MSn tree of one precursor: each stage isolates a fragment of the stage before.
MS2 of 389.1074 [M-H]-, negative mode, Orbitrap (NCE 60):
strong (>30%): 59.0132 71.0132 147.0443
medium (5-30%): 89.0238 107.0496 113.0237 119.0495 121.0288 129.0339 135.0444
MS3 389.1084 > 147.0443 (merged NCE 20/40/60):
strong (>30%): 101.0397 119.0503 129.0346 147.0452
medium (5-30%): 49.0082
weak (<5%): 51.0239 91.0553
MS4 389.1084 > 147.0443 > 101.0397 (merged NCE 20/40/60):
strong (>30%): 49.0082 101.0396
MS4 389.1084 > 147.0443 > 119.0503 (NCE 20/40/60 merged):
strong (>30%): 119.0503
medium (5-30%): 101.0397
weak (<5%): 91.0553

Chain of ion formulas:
C16H21O11- -(C7H14O9)-> C9H7O2- -(CH2O2)-> C8H5-
C16H21O11- -(C7H14O9)-> C9H7O2- -(CO)-> C8H7O-
formula: C16H22O11
class: Lipids and lipid-like molecules / Prenol lipids
smiles: O=C(O)C1=COC(OC2OC(CO)C(O)C(O)C2O)C2C1C=CC2(O)CO
name: Monotropein
reported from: Pyrola elliptica, Galium mollugo, Pyrola japonica, Gynochthodes officinalis and others
